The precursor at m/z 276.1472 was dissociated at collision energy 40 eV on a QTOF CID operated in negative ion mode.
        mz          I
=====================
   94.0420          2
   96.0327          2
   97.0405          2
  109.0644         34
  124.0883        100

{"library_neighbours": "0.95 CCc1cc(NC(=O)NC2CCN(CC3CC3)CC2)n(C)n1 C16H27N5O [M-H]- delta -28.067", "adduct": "[M-H]-", "candidate_formulas": "C10H20FN5O3 (-2.0 ppm), C13H19N5O2 (+2.2 ppm), C10H23N5O2S (-10.0 ppm); 9 CHNOPSFCl formulas within 10 ppm", "formula": "C13H19N5O2", "precursor_ion": "C13H18N5O2-", "fragments": "124.0883 C6H10N3-", "rdbe": "7", "smiles": "CCc1nc(CC)n(CCC(=O)Nc2cc(C)on2)n1", "name": "3-(3,5-diethyl-1H-1,2,4-triazol-1-yl)-N-(5-methyl-1,2-oxazol-3-yl)propanamide"}
